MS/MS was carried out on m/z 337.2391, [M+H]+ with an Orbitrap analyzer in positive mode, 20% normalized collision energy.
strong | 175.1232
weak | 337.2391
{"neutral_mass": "336.2314", "candidate_formulas": "C18H37FS2 (-0.7 ppm), C21H28N4 (+1.3 ppm), C11H26F2N10 (+2.5 ppm), C13H32N6O2S (+3.2 ppm), C17H36O4S (-4.8 ppm); 8 CHNOPSFCl formulas within 5 ppm", "formula": "C21H28N4", "fragments": "175.1232 C11H15N2+", "smiles": "c1ccc(N2CCN(Cc3cccnc3N3CCCCC3)CC2)cc1"}
